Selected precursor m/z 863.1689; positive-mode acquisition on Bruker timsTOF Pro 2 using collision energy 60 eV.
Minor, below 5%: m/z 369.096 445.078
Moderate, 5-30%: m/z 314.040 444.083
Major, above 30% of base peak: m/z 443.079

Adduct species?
[2M+Na]+
Provide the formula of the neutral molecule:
C19H18F2N4OS2
